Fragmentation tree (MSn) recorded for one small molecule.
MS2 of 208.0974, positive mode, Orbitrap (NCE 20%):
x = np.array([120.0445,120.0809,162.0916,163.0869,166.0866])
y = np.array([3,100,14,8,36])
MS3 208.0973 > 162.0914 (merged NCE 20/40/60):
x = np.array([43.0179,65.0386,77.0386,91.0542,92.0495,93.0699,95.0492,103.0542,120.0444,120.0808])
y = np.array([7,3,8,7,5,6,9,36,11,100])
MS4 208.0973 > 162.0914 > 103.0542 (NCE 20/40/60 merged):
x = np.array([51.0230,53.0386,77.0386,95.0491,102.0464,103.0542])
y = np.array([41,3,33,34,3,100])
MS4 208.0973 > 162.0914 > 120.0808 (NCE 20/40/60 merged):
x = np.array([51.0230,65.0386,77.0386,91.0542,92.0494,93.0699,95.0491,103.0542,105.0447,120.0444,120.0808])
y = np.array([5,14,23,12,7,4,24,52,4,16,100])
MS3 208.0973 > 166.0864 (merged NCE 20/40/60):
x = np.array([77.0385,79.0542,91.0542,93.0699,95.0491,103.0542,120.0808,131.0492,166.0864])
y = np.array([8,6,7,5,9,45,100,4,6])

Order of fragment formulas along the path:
C11H14NO3+ -(CH2O2)-> C10H12NO+ -(C2H5NO)-> C8H7+
C11H14NO3+ -(CH2O2)-> C10H12NO+ -(C2H2O)-> C8H10N+
C11H14NO3+ -(C2H2O)-> C9H12NO2+
ADDUCT	[M+H]+
FORMULA	C11H13NO3
CLASS	Carboxylic acids and derivatives / Amino acids, peptides, and analogues
NP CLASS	Amino acids and Peptides / Small peptides / Dipeptides
SMILES	CC(=O)NC(Cc1ccccc1)C(=O)O
NAME	N-Acetyl-L-phenylalanine
REPORTED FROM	Caenorhabditis elegans
